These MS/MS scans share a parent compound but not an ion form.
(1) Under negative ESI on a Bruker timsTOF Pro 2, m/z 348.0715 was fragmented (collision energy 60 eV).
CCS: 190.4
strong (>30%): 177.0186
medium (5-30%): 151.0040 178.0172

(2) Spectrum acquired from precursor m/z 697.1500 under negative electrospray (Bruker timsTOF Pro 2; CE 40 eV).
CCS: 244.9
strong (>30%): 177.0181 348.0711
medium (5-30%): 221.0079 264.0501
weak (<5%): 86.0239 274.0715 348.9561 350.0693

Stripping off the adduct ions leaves 349.0788 from 348.0715 as [M-H]-; 349.0786 from 697.1500 as [2M-H]-.
FORMULA	C17H16FNO4S
FRAGMENTS	from the [2M-H]- precursor, 348.0711 C17H15FNO4S-, 264.0501 C13H11FNO2S-, 177.0181 C10H6FS-
SMILES	O=C(O)CC1CN(C(=O)c2ccc(-c3ccc(F)cc3)s2)CCO1
